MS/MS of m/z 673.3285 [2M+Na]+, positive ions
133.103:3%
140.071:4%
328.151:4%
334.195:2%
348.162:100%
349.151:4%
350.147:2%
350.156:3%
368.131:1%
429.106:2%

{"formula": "C17H27NO3S", "precursor_ion": "C34H54N2NaO6S2+", "smiles": "CC(C)c1ccc(C(NC(=O)C(C)S(C)(=O)=O)C(C)C)cc1", "instrument": "Bruker timsTOF Pro 2", "collision_energy": "20 eV"}
